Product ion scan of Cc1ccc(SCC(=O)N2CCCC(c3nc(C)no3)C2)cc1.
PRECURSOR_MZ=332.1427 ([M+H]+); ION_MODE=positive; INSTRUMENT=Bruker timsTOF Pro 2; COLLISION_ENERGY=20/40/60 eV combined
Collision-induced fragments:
82.0654 | 76 <C5H8N+>; 84.0811 | 100 <C5H10N+>; 91.0548 | 48 <C7H7+>; 93.0707 | 35 <C7H9+>; 95.0609 | 28 <C5H7N2+>; 112.0763 | 37 <C6H10NO+>; 125.0717 | 30 <C6H9N2O+>; 137.0426 | 373 <C8H9S+>
139.0873 | 429 <C7H11N2O+>; 151.0873 | 32 <C8H11N2O+>; 168.1138 | 999 <C8H14N3O+>; 332.1428 | 528 <C17H22N3O2S+>
Collision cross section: 170.5
